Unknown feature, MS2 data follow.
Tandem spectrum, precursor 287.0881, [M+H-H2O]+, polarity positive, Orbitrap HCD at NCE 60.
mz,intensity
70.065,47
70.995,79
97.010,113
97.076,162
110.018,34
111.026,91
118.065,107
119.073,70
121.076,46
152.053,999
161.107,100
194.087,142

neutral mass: 304.0915
precursor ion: C12H19N2O2S2+
fragments: 194.087 C10H14N2S+, 152.053 C8H10NS+, 97.076 C5H9N2+
formula: C12H20N2O3S2
rdbe: 4
groups: alcohol; tertiary amine; sulfonamide; piperazine; thiophene
smiles: C1CN(S(=O)(=O)CC)CCN1CC(O)c1cccs1
